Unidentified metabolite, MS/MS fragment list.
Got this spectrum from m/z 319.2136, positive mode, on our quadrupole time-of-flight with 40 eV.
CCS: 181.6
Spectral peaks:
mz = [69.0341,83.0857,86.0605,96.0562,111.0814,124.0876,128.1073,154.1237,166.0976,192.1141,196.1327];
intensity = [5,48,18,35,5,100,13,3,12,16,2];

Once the [M+H]+ adduct is accounted for, M = 319.2136 - 1.0073 = 318.2063 Da.
A 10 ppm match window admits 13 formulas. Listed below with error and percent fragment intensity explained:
C17H26N4O2 +2.3 ppm, 100%
C15H31N2O3P -2.8 ppm, 100%
C16H31ClN2O2 -3.4 ppm, 99%
Tie-break: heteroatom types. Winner C17H26N4O2 (+2.3 ppm, RDBE 7); runner-up C15H31N2O3P needs more element kinds.
Observed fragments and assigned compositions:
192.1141 C10H14N3O+, loss of C7H13NO
124.0876 C6H10N3+, loss of C11H17NO2
96.0562 C4H6N3+, loss of C13H21NO2
86.0605 C4H8NO+, loss of C13H19N3O
83.0857 C6H11+, loss of C11H16N4O2
Fragment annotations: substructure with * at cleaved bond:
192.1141 *C(C)CC(=O)N1CCCn2nccc21
124.0876 *N1CCCn2nccc21
83.0857 *C1CCCCC1
It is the C17H26N4O2 compound drawn as CC(CC(=O)N1CCCn2nccc21)NC(=O)C1CCCCC1.
Stereo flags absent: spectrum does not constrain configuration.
